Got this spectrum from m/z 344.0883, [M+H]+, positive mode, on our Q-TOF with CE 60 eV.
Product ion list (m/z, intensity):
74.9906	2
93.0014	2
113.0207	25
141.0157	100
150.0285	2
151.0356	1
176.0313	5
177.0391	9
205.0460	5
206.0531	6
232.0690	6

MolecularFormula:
C14H15F2N3O3S
Inferred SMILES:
CCS(=O)(=O)CCn1ccc(NC(=O)c2cc(F)ccc2F)n1
